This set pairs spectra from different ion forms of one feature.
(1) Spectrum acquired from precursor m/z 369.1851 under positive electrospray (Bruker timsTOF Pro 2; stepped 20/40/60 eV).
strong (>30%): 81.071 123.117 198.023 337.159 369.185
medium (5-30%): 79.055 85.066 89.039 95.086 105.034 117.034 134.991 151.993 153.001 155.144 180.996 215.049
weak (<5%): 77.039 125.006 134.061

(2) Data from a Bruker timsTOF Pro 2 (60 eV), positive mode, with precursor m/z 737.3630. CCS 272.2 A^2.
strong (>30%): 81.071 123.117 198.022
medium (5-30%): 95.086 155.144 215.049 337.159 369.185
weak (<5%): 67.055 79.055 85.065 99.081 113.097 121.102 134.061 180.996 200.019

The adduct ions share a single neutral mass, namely 368.1778 from 369.1851 as [M+H]+; 368.1779 from 737.3630 as [2M+H]+.
{"formula": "C18H28N2O4S", "fragments": "from the [2M+H]+ precursor, 198.022 C8H8NO3S+, 155.144 C10H19O+, 123.117 C9H15+, 95.086 C7H11+, 81.071 C6H9+", "name": "N-(2,2-diethyl-3-methoxy-4-methylcyclobutyl)-5-methyl-2-sulfamoylbenzamide", "smiles": "CCC1(CC)C(NC(=O)c2cc(C)ccc2S(N)(=O)=O)C(C)C1OC"}
